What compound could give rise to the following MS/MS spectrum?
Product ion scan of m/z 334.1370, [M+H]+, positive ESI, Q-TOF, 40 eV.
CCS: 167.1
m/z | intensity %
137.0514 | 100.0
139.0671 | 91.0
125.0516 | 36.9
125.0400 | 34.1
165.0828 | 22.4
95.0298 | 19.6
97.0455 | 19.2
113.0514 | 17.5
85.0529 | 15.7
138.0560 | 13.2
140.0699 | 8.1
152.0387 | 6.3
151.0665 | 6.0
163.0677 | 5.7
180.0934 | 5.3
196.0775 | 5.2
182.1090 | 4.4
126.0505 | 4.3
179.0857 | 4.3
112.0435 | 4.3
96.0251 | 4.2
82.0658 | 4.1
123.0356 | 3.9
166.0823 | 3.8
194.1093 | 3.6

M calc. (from [M+H]+): 334.1370 - 1.0073 = 333.1297 Da
Filtering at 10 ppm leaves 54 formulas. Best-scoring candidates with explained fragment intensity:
C14H18F3N3O3 -0.9 ppm, 99%
C18H21FNO2P +1.0 ppm, 98%
C15H22F2NO3P -2.4 ppm, 98%
C17H17F2N3O2 +2.5 ppm, 99%
C14H21F2N3O2S -7.6 ppm, 99%
C17H17F2N3O2 or C14H18F3N3O3? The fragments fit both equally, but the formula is C17H17F2N3O2 (+2.5 ppm, RDBE 10).
Candidate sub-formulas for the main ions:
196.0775 C10H11FNO2+, loss of C7H7FN2
180.0934 C9H11FN3+, loss of C8H7FO2
165.0828 C9H10FN2+, loss of C8H8FNO2
151.0665 C8H8FN2+, loss of C9H10FNO2
139.0671 C7H8FN2+, loss of C10H10FNO2
137.0514 C7H6FN2+, loss of C10H12FNO2
125.0400 C7H6FO+, loss of C10H12FN3O
113.0514 C5H6FN2+, loss of C12H12FNO2
85.0529 C4H7NO+, loss of C13H11F2N2O
Putative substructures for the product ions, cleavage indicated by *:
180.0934 *N1CCN(c2ncccc2F)CC1
165.0828 *CCN(CC*)c1ncccc1F
125.0400 *COc1ccc(F)cc1
113.0514 *N(*)c1ncccc1F
What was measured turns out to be O=C(COc1ccc(F)cc1)N1CCN(c2ncccc2F)CC1, i.e. C17H17F2N3O2.
